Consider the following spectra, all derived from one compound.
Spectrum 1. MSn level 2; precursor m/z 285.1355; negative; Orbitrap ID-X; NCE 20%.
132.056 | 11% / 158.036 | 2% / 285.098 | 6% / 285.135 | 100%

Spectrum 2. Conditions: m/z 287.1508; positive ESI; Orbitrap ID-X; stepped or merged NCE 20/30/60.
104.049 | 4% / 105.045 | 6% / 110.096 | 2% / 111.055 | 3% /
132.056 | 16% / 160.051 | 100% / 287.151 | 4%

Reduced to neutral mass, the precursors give 286.1428 from 285.1355 as [M-H]-, 286.1435 from 287.1508 as [M+H]+.
Formula	C15H18N4O2
Fragments	from the [M-H]- precursor, 132.056 C7H6N3-
Smiles	CC1(C)OCC2CC21NC(=O)c1cnn2ccc(N)cc12
